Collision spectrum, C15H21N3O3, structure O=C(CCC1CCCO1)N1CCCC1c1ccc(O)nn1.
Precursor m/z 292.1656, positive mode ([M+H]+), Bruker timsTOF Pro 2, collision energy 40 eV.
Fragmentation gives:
(70.0661,16%) / (77.0392,4%) / (79.0560,6%) / (81.0358,18%) / (81.0715,15%) / (85.0308,21%) / (91.0561,3%) / (97.0414,36%) / (109.0401,3%) / (109.0662,7%) / (121.0755,3%) / (123.0560,3%) / (127.0764,45%) / (134.0480,3%) / (134.0534,5%) / (137.0713,4%) / (147.0567,23%) / (148.0489,3%) / (149.0720,100%) / (166.0991,59%)
Collision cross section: 231.4
